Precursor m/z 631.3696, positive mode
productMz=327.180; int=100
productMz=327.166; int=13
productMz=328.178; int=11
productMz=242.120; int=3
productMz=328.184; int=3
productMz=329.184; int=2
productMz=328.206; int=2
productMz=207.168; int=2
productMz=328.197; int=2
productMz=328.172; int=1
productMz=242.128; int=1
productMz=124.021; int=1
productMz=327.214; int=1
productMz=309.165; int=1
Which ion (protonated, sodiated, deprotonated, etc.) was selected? [2M+Na]+
Determine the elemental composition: C16H24N4O2
SMILES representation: Cn1cnc(CNC(=O)C2CCCCC2N2CCCC2=O)c1
Instrument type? Bruker timsTOF Pro 2
CE: 60 eV
Collision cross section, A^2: 245.5
